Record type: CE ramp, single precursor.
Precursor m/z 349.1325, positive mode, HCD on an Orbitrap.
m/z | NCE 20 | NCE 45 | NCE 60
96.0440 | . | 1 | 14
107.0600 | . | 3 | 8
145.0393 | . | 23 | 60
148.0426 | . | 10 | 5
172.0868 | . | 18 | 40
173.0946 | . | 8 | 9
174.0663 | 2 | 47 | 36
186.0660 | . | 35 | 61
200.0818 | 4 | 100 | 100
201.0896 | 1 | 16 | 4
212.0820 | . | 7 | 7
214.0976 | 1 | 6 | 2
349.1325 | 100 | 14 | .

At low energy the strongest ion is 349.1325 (C16H21N4O3S+), but at high energy 200.0818 (C11H10N3O+) outgrows it.
Adduct	[M+H]+
Fragments	201.0896 C11H11N3O+; 200.0818 C11H10N3O+; 186.0660 C10H8N3O+; 174.0663 C9H8N3O+; 172.0868 C10H10N3+; 145.0393 C8H5N2O+
Formula	C16H20N4O3S
Smiles	CN(CC1CN(c2cc(=O)n3ccccc3n2)C1)S(=O)(=O)C1CC1
Name	N-methyl-N-[(1-{4-oxo-4H-pyrido[1,2-a]pyrimidin-2-yl}azetidin-3-yl)methyl]cyclopropanesulfonamide
